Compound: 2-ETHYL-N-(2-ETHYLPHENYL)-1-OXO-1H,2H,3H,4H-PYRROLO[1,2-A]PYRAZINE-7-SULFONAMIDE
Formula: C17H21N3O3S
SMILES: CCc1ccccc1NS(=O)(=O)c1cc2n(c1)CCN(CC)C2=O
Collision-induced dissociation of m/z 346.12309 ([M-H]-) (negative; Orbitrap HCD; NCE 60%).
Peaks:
{[66.03445, 56] = C4H4N-,[135.05594, 28] = C7H7N2O-,[163.08717, 999] = C9H11N2O-,[227.04917, 89] = C9H11N2O3S-}
